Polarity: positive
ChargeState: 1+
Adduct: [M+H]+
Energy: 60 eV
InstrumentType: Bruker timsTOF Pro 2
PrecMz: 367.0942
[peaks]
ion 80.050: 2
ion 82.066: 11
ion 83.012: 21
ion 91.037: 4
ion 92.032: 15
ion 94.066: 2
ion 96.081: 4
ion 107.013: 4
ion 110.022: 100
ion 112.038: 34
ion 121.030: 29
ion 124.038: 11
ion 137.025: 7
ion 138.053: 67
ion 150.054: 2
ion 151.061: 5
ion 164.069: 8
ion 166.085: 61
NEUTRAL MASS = 366.0861
PRECURSOR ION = C14H18F3N2O4S+
FRAGMENTS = 166.085 C7H11F3N+, 164.069 C7H9F3N+, 138.053 C5H7F3N+, 112.038 C3H5F3N+, 110.022 C3H3F3N+, 92.032 C3H4F2N+, 91.037 C4H5F2+, 82.066 C5H8N+
FORMULA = C14H17F3N2O4S
RDBE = 6
GROUPS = tertiary amine; sulfonamide; benzene ring; piperidine; trifluoromethyl
SMILES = O=S(=O)(NC1CCN(CC(F)(F)F)CC1)c1ccc2c(c1)OCO2
